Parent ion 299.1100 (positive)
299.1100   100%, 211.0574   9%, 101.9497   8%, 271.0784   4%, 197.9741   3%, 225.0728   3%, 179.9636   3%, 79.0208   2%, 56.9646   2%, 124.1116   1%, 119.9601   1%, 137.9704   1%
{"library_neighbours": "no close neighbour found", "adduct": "[M+Na]+", "formula": "C12H20O7", "class": "Carboxylic acids and derivatives / Tricarboxylic acids and derivatives", "name": "Triethyl", "smiles": "CCOC(=O)CC(O)(CC(=O)OCC)C(=O)OCC", "instrument": "Orbitrap ID-X, MSn scans merged into one pseudo-MS2", "collision_energy": "NCE 20/30/40/60 merged"}
